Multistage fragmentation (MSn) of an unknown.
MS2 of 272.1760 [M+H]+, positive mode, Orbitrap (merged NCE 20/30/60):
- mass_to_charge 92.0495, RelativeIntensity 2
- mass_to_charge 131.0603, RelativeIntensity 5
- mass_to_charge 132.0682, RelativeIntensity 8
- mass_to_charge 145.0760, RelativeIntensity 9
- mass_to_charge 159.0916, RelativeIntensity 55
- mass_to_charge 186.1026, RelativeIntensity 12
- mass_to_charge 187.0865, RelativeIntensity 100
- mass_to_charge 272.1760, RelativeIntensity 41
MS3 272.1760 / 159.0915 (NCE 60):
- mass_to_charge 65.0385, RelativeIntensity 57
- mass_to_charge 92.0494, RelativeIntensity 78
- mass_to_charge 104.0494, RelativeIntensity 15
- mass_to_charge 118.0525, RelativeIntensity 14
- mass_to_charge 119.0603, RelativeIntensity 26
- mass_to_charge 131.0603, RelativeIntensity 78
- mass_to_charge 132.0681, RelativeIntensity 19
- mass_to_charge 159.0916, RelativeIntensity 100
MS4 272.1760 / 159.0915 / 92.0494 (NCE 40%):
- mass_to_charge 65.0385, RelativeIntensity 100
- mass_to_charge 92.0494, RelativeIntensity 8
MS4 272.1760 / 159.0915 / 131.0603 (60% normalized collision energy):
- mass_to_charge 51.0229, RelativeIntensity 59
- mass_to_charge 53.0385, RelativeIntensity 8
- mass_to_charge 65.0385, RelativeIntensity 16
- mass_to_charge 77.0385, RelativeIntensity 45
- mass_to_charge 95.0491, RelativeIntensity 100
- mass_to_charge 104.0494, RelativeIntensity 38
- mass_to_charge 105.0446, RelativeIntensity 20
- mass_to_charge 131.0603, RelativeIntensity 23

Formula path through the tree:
C16H22N3O+, minus C6H11NO gives C10H11N2+, minus C4H5N gives C6H6N+
C16H22N3O+, minus C6H11NO gives C10H11N2+, minus C2H4 gives C8H7N2+
Question: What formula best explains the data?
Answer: C16H21N3O
Question: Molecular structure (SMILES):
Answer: O=C(CCCc1nc2ccccc2[nH]1)NC1CCCC1
